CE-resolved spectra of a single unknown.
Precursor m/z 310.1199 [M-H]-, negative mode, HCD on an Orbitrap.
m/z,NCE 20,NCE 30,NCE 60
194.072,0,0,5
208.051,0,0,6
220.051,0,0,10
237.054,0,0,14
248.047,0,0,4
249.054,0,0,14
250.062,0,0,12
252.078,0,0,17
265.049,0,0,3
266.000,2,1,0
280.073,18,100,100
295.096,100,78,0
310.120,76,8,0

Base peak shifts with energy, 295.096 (C16H13N3O3-) first, then 280.073 (C15H10N3O3-) at the top of the ramp.
{"fragments": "295.096 C16H13N3O3-; 280.073 C15H10N3O3-; 252.078 C14H10N3O2-; 250.062 C14H8N3O2-", "formula": "C17H17N3O3", "smiles": "COc1cc(Nc2ncnc3ccccc23)cc(OC)c1OC", "name": "3,4,5-trimethoxy-N-[(4E)-quinazolin-4(1H)-ylidene]aniline"}
